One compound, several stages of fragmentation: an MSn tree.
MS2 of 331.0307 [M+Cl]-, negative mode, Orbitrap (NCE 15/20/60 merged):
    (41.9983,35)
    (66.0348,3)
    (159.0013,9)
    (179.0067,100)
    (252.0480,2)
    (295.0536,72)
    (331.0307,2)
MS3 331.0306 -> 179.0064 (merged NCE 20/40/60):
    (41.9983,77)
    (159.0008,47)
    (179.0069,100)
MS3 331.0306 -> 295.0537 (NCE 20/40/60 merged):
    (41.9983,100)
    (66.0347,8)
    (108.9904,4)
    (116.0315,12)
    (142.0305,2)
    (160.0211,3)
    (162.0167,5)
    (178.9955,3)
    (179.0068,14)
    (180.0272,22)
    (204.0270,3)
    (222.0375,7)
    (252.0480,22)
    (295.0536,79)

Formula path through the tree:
C10H11ClF3N2O5- -(C2H10ClFO4)-> C8HF2N2O-
C10H11ClF3N2O5- -(ClH)-> C10H10F3N2O5-
1. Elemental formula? C10H11F3N2O5
2. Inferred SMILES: O=c1[nH]c(=O)n(C2CC(O)C(CO)O2)cc1C(F)(F)F
3. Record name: Trifluridine
